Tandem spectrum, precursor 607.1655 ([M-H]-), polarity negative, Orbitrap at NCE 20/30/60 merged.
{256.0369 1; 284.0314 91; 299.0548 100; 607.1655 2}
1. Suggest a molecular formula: C28H32O15
2. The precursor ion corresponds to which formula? C28H31O15-
3. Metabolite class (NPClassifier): Shikimates and Phenylpropanoids > Flavonoids > Flavones
4. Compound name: diosmin
5. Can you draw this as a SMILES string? COc1ccc(-c2cc(=O)c3c(O)cc(OC4OC(COC5OC(C)C(O)C(O)C5O)C(O)C(O)C4O)cc3o2)cc1O
6. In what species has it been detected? Citrus reticulata, Citrus deliciosa, Pratia nummularia and others
